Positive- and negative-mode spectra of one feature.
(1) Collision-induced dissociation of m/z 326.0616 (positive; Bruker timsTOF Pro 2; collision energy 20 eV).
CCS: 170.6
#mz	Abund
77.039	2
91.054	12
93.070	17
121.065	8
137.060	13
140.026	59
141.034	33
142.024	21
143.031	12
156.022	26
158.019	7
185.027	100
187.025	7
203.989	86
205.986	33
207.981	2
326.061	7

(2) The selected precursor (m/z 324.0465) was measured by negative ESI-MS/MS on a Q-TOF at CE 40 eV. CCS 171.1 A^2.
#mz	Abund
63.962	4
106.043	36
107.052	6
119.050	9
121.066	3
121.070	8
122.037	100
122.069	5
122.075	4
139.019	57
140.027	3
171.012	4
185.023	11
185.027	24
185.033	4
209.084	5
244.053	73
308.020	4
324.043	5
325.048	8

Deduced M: 325.0543 from 326.0616 as [M+H]+; 325.0538 from 324.0465 as [M-H]-.
- Give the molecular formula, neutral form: C15H16ClNO3S
- Which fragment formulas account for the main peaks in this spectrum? from the [M-H]- precursor, 308.020 C14H11ClNO3S-; 121.066 C8H9O-; 119.050 C8H7O-; 107.052 C7H7O-; 63.962 O2S-
- Resolved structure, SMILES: COc1ccc(C)cc1S(=O)(=O)Nc1cccc(Cl)c1C
